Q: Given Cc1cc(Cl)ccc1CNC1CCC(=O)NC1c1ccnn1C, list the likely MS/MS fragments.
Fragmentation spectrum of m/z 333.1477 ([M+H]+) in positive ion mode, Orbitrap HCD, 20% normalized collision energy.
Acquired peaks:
139.030	999
316.122	68
95.060	55
190.097	44
178.097	32
